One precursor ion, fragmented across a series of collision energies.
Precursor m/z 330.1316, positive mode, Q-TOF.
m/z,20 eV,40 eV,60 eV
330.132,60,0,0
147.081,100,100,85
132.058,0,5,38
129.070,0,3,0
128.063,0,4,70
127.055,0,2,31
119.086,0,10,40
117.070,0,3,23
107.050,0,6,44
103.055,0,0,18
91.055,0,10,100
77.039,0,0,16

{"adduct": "[M+H]+", "fragments": "132.058 C6H9FO2+; 103.055 C8H7+; 77.039 C6H5+", "formula": "C16H18F3NO3", "smiles": "O=C(O)C1CN(CCc2ccc3c(c2)CCO3)CC1C(F)(F)F", "name": "(3S,4S)-1-[2-(2,3-dihydro-1-benzofuran-5-yl)ethyl]-4-(trifluoromethyl)pyrrolidine-3-carboxylic acid"}
